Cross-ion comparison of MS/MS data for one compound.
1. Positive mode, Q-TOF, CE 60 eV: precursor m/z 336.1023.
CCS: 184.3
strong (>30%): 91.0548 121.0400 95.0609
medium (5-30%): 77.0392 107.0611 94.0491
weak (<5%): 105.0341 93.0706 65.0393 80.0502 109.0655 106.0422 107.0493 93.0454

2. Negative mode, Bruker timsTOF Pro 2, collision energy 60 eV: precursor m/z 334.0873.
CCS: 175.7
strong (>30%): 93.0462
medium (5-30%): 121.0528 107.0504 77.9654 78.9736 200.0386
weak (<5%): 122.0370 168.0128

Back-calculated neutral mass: 335.0950 from 336.1023 as [M+H]+; 335.0946 from 334.0873 as [M-H]-.
{"formula": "C15H17N3O4S", "fragments": "from the [M+H]+ precursor, 121.0400 C6H5N2O+; 107.0611 C6H7N2+; 95.0609 C5H7N2+; 91.0548 C7H7+; 77.0392 C6H5+", "smiles": "COc1ccc(C)cc1S(=O)(=O)NCC(=O)Nc1cccnc1"}
